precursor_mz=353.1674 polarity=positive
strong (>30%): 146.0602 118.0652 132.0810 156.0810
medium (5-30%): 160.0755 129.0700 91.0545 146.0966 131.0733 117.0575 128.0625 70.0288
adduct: [M+H]+
formula: C18H22F2N2O3
groups: amide; lactam; benzene ring; morpholine
smiles: O=C1Cc2cc(CCCC(=O)N3CCOCC3CC(F)F)ccc2N1
instrument: Bruker timsTOF Pro 2
collision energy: 60 eV
ccs: 180.1
